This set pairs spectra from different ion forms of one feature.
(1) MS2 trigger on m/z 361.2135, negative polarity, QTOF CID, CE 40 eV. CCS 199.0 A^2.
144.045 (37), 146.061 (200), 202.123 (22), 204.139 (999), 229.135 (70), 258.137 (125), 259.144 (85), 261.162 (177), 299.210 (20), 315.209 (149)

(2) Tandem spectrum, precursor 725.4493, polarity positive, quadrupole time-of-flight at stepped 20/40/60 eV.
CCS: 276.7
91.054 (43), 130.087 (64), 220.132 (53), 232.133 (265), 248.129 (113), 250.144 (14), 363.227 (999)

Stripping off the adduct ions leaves 362.2208 from 361.2135 as [M-H]-; 362.2210 from 725.4493 as [2M+H]+.
FORMULA	C20H30N2O4
FRAGMENTS	from the [M-H]- precursor, 315.209 C19H27N2O2-; 261.162 C15H21N2O2-; 258.137 C15H18N2O2-; 204.139 C13H18NO-; 146.061 C9H8NO-
SMILES	CCC(C)N(CC(=O)O)C(=O)c1ccc(CN2CC(C)OC(C)C2)cc1
